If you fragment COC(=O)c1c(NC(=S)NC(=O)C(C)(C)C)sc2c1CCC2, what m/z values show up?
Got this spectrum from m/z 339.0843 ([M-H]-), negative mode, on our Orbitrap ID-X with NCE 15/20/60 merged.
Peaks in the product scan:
[pic 56.980 / 2; pic 100.076 / 4 <C5H10NO->; pic 125.071 / 4; pic 136.022 / 36 <C7H6NS->; pic 164.017 / 100 <C8H6NOS->; pic 169.032 / 2 <C8H9O2S->; pic 196.043 / 90 <C9H10NO2S->; pic 339.087 / 16]
